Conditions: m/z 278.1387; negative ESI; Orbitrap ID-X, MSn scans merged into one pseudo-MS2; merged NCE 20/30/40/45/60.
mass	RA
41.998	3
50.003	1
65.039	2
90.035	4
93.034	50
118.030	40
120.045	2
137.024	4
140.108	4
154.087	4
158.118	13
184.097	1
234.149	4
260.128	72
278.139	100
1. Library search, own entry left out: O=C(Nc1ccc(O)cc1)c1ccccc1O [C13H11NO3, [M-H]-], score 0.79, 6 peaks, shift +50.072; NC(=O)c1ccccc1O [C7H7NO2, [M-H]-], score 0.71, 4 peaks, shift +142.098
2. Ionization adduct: [M-H]-
3. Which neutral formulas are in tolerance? C9H22N5O3P (-0.2 ppm), C16H22FNS (+1.0 ppm), C15H21NO4 (-3.9 ppm); 7 CHNOPSFCl formulas within 5 ppm
4. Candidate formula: C15H21NO4
5. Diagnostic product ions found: 41.998 = cyanate
6. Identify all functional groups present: carboxylic acid; amide; phenol; benzene ring; long alkyl chain
7. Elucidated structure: C(CCCCCNC(=O)c1ccccc1O)CC(=O)O
8. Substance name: Salcaprozic acid
